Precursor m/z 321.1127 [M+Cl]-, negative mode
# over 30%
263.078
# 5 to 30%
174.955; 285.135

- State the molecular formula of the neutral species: C15H18N4O2
- Annotated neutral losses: ClH (hydrogen chloride) to 285.135
- Double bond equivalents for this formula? 9
- Tentative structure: n1cc(C(=O)Nc2cc(C(N)=O)ccc2C)cn1C(C)C
- Which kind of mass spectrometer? Orbitrap ID-X
- Collision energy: NCE 20
